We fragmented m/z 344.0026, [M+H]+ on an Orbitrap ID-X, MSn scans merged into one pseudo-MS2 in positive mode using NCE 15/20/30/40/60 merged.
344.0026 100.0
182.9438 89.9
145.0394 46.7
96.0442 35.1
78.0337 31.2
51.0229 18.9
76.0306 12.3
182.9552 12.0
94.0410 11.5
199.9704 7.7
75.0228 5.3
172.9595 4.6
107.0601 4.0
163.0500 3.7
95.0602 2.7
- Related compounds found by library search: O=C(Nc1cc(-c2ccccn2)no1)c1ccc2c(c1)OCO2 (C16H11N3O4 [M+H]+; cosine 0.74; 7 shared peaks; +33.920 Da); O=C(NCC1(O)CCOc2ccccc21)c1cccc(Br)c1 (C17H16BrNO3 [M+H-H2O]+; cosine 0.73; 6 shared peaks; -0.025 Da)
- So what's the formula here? C15H10BrN3O2
- Assign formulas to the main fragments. 199.9704 C7H7BrNO+; 182.9438 C7H4BrO+; 145.0394 C8H5N2O+; 78.0337 C5H4N+; 76.0306 C6H4+; 75.0228 C6H3+
- SMILES: O=C(Nc1cc(-c2ccccn2)no1)c1ccccc1Br
- Library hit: 2-BROMO-N-[3-(PYRIDIN-2-YL)-1,2-OXAZOL-5-YL]BENZAMIDE
